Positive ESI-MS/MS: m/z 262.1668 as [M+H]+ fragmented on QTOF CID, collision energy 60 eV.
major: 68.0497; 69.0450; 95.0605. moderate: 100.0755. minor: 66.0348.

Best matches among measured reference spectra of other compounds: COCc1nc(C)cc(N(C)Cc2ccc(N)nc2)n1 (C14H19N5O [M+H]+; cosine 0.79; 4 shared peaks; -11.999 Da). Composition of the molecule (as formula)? C13H19N5O. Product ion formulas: 100.0755 C5H10NO+, 95.0605 C5H7N2+, 69.0450 C3H5N2+, 68.0497 C4H6N+. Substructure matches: methoxy; tertiary amine; pyrrolidine; imidazole; pyrazole. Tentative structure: COC1CC(c2ncc[nH]2)N(Cc2c[nH]nc2C)C1. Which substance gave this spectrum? 4-{[(4R)-2-(1H-imidazol-2-yl)-4-methoxypyrrolidin-1-yl]methyl}-3-methyl-1H-pyrazole.
